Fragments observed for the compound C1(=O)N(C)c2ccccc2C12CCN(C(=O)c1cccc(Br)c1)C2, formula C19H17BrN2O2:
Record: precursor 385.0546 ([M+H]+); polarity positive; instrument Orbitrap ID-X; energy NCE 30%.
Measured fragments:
s (above 30% of base peak) at m/z 182.9440 [C7H4BrO+].
m (5-30%) at m/z 186.0914 [C12H12NO+] 201.1024 [C12H13N2O+] 385.0547 [C19H18BrN2O2+].
w (below 5%) at m/z 174.0914 [C11H12NO+].
